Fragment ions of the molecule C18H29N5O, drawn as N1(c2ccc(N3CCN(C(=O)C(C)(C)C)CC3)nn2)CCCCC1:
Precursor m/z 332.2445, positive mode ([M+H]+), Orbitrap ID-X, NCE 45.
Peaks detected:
57.070 <687> (C4H9+)
164.118 <23> (C9H14N3+)
178.122 <41>
179.129 <26> (C9H15N4+)
203.129 <26> (C11H15N4+)
205.145 <91> (C11H17N4+)
246.171 <446> (C13H20N5+)
248.187 <999> (C13H22N5+)
332.244 <463> (C18H30N5O+)
